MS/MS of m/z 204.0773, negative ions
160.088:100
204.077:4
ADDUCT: [M-H]-
NEUTRAL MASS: 205.0851
FORMULA: C10H11N3O2
NEUTRAL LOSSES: CO2 (carbon dioxide) to 160.088
SMILES: CCn1ncc2c(C(=O)O)cc(C)nc21
NAME: 1-ethyl-6-methyl-1H-pyrazolo[3,4-b]pyridine-4-carboxylic acid
INSTRUMENT: Orbitrap ID-X
COLLISION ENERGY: 20% (normalized)
